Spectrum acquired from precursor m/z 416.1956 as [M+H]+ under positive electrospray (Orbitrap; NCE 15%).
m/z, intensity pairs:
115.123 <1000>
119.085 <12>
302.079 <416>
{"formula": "C23H24F3N3O", "smiles": "CCN1CCN(C(c2ccc(C(F)(F)F)cc2)c2ccc3cccnc3c2O)CC1"}
